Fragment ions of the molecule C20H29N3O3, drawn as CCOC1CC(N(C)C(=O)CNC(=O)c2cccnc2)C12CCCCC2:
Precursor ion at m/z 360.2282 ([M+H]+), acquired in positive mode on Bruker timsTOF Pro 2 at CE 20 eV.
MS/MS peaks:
strong (>30%): 198.1857 [C12H24NO+]
medium (5-30%): 121.1018 [C9H13+] 135.0556 [C7H7N2O+] 152.1437 [C10H18N+] 163.0505 [C8H7N2O2+] 167.1436 [C11H19O+] 360.2289 [C20H30N3O3+]
weak (<5%): 93.0701 [C7H9+] 106.0290 [C6H4NO+] 194.0931 [C9H12N3O2+]
Collision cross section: 205.7
